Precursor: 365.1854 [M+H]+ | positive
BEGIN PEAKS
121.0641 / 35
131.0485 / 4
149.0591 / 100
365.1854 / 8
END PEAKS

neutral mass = 364.1787
candidate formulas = C22H24N2O3 (-1.6 ppm), C14H26ClFN6O2 (-2.4 ppm), C22H27ClF2 (+3.3 ppm), C15H29N2O6P (+4.9 ppm); 30 CHNOPSFCl formulas within 5 ppm
formula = C22H24N2O3
fragments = 149.0591 C9H9O2+; 131.0485 C9H7O+; 121.0641 C8H9O+
smiles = CCOc1ccccc1C(=O)Nc1ccc2c(c1)CCCN2C(=O)C1CC1
instrument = Orbitrap ID-X
collision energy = NCE 30
